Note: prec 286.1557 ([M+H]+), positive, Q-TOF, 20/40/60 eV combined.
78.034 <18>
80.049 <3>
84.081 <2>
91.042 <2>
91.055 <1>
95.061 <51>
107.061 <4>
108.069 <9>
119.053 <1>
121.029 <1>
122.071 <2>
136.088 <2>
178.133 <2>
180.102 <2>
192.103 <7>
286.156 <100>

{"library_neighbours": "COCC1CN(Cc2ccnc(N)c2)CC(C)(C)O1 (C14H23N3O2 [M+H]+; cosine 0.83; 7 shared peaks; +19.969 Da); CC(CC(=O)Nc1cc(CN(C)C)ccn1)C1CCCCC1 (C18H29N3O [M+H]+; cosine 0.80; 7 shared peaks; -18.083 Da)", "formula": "C16H19N3O2", "precursor_ion": "C16H20N3O2+", "fragments": "192.103 C11H14NO2+, 108.069 C6H8N2+, 107.061 C6H7N2+, 95.061 C5H7N2+, 80.049 C5H6N+, 78.034 C5H4N+", "groups": "tertiary amine; benzene ring; pyridine", "name": "4-({[(2,3-dihydro-1,4-benzodioxin-2-yl)methyl](methyl)amino}methyl)pyridin-2-amine", "smiles": "CN(Cc1ccnc(N)c1)CC1COc2ccccc2O1"}
